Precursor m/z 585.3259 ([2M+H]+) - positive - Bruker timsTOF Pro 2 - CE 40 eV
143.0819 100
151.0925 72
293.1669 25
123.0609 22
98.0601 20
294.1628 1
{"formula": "C16H21FN2O2", "smiles": "CCC(NC(=O)C1CCCC(=O)N1)c1ccc(C)c(F)c1"}
